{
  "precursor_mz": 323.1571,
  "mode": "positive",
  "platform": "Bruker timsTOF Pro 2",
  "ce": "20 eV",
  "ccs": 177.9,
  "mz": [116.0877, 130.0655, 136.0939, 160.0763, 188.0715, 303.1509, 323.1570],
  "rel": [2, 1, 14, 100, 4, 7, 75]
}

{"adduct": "[M+H]+", "formula": "C17H20F2N2O2", "groups": "amide; methoxy; benzene ring; indole", "smiles": "c1ccc(OC)c2c(CC(=O)NC3CCC(F)(F)CC3)c[nH]c12"}
